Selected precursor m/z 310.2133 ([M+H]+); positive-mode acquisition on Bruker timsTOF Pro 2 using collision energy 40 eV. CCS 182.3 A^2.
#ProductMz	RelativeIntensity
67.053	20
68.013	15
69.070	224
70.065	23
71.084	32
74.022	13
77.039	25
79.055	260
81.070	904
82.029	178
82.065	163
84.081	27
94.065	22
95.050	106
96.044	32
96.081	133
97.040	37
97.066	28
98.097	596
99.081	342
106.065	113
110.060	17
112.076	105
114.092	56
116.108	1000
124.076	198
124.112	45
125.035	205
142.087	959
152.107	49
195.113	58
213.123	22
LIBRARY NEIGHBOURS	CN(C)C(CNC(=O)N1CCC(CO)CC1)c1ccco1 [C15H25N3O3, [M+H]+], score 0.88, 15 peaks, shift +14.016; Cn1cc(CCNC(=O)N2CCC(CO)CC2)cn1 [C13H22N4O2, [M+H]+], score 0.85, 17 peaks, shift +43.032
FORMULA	C16H27N3O3
FRAGMENTS	142.087 C7H12NO2+; 116.108 C6H14NO+; 99.081 C6H11O+; 98.097 C6H12N+; 81.070 C6H9+
SMILES	C1CN(C(=O)NCc2cc(C(CC)CC)no2)CCC1CO
